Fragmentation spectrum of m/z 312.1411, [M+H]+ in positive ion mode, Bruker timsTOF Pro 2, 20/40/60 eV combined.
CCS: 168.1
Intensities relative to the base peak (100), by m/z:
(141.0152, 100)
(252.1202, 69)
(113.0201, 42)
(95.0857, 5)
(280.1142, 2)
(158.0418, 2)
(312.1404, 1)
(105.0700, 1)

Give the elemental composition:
C16H19F2NO3
Neutral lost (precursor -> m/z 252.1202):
C2H4O2
What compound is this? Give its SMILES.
COC(=O)C1(NC(=O)c2ccc(F)c(F)c2)CCC(C)CC1
